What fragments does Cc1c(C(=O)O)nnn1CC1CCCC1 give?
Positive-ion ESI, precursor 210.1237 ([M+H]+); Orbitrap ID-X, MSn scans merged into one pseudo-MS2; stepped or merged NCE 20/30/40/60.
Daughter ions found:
41.0384; 3.0% / 42.0338; 34.6% / 54.0337; 2.8% / 55.0540; 82.6% / 67.0539; 6.5%
69.0082; 9.5% / 83.0126; 4.4% / 83.0852; 70.9% / 110.0347; 33.7% / 124.1118; 8.8%
128.0452; 75.7% / 136.1119; 5.2% / 210.1237; 100.0%
